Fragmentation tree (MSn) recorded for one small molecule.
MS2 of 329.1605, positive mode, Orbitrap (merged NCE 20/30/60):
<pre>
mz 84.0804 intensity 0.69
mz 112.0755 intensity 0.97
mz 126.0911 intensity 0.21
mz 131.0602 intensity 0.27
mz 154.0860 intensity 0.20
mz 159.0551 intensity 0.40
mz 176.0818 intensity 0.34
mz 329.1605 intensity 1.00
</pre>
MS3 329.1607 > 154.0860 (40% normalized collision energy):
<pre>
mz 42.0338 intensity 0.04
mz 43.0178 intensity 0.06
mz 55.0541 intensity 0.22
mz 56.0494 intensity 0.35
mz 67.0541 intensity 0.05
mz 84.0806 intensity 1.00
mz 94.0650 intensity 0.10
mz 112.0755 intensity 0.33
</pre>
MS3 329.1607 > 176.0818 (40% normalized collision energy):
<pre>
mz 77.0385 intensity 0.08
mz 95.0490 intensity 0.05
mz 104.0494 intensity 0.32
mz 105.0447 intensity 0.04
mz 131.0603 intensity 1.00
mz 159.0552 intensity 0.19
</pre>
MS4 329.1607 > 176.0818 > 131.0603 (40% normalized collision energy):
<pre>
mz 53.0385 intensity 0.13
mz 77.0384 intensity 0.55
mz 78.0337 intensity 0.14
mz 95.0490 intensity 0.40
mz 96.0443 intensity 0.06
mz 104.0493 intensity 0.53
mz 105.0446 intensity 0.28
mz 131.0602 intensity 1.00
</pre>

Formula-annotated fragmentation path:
C17H21N4O3+ -(C9H9N3O)-> C8H12NO2+
C17H21N4O3+ -(C8H11NO2)-> C9H10N3O+ -(CH3NO)-> C8H7N2+
Question: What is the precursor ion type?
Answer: [M+H]+
Question: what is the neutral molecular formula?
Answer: C17H20N4O3
Question: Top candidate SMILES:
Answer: CC(=O)N1CCC(C(=O)NCc2nccnc2-c2ccco2)CC1
